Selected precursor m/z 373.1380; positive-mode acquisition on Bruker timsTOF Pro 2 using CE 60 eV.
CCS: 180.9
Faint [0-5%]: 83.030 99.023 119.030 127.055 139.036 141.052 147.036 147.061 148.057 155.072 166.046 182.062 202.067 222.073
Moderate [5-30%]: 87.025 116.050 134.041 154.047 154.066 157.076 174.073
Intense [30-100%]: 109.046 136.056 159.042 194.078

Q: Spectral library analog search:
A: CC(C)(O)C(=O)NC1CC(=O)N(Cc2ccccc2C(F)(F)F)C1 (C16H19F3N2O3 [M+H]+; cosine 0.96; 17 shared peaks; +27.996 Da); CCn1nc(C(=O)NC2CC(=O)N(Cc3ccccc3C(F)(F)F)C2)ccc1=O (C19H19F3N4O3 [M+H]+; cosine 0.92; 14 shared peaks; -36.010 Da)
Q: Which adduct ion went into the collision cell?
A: [M+H]+
Q: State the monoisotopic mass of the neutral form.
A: 372.1297
Q: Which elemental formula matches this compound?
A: C17H19F3N2O4
Q: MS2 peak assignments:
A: 222.073 C12H10F2NO+; 194.078 C11H10F2N+; 159.042 C8H6F3+; 157.076 C10H9N2+
Q: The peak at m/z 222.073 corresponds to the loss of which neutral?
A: C5H10FNO3
Q: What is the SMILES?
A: CC(C)(C(=O)O)C(=O)NC1CC(=O)N(Cc2ccccc2C(F)(F)F)C1
